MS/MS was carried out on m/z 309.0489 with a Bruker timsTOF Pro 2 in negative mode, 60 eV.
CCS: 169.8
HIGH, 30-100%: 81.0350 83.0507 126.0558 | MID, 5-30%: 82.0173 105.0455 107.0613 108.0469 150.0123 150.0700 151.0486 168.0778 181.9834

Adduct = [M-H]-
Neutral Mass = 310.0558
Fragments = 181.9834 C6H4N3S2-, 150.0123 C6H4N3S-, 126.0558 C6H8NO2-, 108.0469 C6H6NO-, 107.0613 C6H7N2-, 105.0455 C6H5N2-, 83.0507 C5H7O-, 81.0350 C5H5O-
Formula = C12H14N4O2S2
Rdbe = 8
Groups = amide; thiophene
Smiles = C(=O)(CCCCC(N)=O)Nc1nc(-c2cccs2)ns1
